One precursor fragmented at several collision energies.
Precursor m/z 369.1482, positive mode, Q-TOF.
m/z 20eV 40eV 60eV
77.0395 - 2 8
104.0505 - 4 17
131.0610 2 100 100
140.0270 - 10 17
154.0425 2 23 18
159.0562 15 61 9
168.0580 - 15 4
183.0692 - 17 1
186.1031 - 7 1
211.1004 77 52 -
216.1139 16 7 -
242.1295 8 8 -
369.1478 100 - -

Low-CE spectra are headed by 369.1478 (C20H22ClN4O+); high-CE spectra are headed by 131.0610 (C8H7N2+).
Adduct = [M+H]+
Formula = C20H21ClN4O
Smiles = O=C(Cc1n[nH]c2ccccc12)N1CCCN(c2ccccc2Cl)CC1
